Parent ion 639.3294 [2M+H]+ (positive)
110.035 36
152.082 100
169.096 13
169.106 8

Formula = C13H20F3N5O
Precursor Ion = C26H41F6N10O2+
Fragments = 152.082 C7H10N3O+; 110.035 C4H4N3O+
Smiles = C1CN(C(=O)Nc2cnn(CCC)c2)CCN1CC(F)(F)F
Instrument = Bruker timsTOF Pro 2
Collision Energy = 60 eV
Ccs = 260.4
